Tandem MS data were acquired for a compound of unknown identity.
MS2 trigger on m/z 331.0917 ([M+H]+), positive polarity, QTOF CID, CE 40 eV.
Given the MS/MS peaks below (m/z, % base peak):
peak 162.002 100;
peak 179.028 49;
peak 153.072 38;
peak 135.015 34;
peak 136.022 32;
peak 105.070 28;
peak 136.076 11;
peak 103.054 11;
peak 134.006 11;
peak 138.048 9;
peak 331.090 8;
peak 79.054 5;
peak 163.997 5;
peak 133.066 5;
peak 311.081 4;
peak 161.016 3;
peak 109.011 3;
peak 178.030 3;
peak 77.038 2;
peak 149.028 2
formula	C17H15FN2O2S
smiles	COc1cccc(C(CF)NC(=O)c2ccc3ncsc3c2)c1
